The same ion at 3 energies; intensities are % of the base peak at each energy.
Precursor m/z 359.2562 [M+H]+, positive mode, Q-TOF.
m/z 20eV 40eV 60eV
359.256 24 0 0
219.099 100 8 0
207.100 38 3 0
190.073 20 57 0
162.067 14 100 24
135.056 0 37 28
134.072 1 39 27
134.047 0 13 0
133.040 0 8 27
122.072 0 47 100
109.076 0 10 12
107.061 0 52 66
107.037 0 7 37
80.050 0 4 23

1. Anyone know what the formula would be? C19H30N6O
2. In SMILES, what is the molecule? Cc1c(C(=O)N2CCC(CC(C)(C)C)C2(C)C)nnn1-c1cnn(C)c1
